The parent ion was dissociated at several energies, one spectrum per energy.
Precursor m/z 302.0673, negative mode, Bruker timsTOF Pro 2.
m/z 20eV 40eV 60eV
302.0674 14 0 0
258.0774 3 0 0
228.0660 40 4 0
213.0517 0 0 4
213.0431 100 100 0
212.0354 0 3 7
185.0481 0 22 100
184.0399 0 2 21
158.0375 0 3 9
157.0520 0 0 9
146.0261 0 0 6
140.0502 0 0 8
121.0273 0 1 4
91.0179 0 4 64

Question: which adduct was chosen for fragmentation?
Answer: [M-H]-
Question: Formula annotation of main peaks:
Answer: 228.0660 C13H10NO3-, 213.0431 C12H7NO3-, 91.0179 C6H3O-
Question: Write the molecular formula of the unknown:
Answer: C15H13NO6
Question: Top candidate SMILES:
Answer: Cc1oc(CNC(=O)c2cccc3c2OCO3)cc1C(=O)O
